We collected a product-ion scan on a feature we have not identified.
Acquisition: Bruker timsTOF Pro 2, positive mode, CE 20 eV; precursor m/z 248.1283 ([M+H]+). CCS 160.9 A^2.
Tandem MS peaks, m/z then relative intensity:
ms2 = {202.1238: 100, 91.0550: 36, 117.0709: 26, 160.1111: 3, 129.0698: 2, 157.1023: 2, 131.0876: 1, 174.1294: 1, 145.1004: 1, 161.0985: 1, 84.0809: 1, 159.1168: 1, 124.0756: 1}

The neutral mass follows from [M+H]+ as 248.1283 - 1.0073 = 247.1210 Da.
Formula: C14H17NO3, +0.7 ppm, RDBE 7 (one of 9 candidates at 10 ppm).
Product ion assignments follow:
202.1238 C13H16NO+, loss of formic acid (or H2O + CO) (CH2O2)
117.0709 C9H9+, loss of C5H9NO3
91.0550 C7H7+, loss of C7H11NO3; benzyl/tropylium
Proposed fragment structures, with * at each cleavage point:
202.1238 *C(=O)N1CCC(Cc2ccccc2)CC1
91.0550 *Cc1ccccc1
Our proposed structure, O=C(O)C(=O)N1CCC(Cc2ccccc2)CC1, matches the formula C14H17NO3.
